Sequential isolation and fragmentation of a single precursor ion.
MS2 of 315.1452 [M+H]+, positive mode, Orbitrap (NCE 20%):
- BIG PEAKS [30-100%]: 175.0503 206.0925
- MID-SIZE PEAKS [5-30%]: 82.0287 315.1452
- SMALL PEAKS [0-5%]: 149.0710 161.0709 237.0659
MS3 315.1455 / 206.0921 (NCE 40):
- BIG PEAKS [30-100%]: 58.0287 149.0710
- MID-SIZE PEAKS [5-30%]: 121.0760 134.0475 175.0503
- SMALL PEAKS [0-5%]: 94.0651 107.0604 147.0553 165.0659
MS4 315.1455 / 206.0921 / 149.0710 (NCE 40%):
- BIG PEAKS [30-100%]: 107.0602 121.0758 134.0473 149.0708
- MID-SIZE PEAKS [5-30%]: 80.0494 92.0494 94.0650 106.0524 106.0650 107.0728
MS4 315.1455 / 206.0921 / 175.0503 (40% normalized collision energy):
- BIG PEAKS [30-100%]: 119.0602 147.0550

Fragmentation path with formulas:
C16H19N4O3+, minus C6H7NO gives C10H12N3O2+, minus C2H3NO gives C8H9N2O+
C16H19N4O3+, minus C6H7NO gives C10H12N3O2+, minus CH5N gives C9H7N2O2+
- Predicted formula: C16H18N4O3
- Can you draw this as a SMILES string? CCc1nocc1CN(C)C(=O)c1ccc2[nH]c(=O)n(C)c2c1
- Proposed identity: N-[(3-ethyl-1,2-oxazol-4-yl)methyl]-N,3-dimethyl-2-oxo-2,3-dihydro-1H-1,3-benzodiazole-5-carboxamide
